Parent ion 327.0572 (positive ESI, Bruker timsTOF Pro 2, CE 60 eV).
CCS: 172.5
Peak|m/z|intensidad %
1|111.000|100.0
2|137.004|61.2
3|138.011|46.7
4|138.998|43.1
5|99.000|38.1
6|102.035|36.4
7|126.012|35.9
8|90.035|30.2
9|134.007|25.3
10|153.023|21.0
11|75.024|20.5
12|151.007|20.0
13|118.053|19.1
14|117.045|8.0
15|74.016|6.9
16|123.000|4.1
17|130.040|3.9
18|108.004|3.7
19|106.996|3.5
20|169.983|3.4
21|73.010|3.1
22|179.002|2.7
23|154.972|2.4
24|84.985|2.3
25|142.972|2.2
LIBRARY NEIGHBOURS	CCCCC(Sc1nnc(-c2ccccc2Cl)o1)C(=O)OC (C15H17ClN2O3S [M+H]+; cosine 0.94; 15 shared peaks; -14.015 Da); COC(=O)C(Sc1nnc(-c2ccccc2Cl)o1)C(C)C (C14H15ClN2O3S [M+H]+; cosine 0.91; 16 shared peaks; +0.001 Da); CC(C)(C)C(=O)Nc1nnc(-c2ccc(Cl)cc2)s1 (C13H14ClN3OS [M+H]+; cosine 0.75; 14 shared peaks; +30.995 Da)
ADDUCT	[M+H]+
CANDIDATE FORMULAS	C10H16FN2O5PS (-0.7 ppm), C14H15ClN2O3S (+2.2 ppm), C14H15ClF4S (-6.1 ppm); 106 CHNOPSFCl formulas within 10 ppm
FORMULA	C14H15ClN2O3S
FRAGMENTS	153.023 C7H6ClN2+, 111.000 C4H3N2S+, 75.024 C6H3+
GROUPS	ester, thioether, benzene ring, aryl chloride
SMILES	CCOC(=O)C(CC)Sc1nnc(-c2ccccc2Cl)o1
